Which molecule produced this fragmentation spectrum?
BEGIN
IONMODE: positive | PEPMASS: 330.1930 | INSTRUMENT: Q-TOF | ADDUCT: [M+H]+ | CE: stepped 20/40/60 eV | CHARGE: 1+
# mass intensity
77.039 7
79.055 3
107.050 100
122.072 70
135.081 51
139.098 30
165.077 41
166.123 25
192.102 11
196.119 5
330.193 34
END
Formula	C17H23N5O2
Smiles	CC(Cc1ccc(O)cc1)N(C)C(=O)NC1CCCn2ncnc21
Name	1-[1-(4-hydroxyphenyl)propan-2-yl]-1-methyl-3-{5H,6H,7H,8H-[1,2,4]triazolo[1,5-a]pyridin-8-yl}urea
